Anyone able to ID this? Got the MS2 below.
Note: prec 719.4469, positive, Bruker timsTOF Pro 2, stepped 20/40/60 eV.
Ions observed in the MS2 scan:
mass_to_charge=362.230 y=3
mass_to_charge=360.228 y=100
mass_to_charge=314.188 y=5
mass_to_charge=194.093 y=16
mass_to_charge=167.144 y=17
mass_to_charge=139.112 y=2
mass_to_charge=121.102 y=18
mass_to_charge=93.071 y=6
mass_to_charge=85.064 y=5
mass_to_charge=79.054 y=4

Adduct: [2M+H]+
Formula: C20H29N3O3
Name: N2-{3-ethoxyspiro[3.5]nonan-1-yl}-N2,4-dimethylpyridine-2,5-dicarboxamide
Smiles: CCOC1CC(N(C)C(=O)c2cc(C)c(C(N)=O)cn2)C12CCCCC2
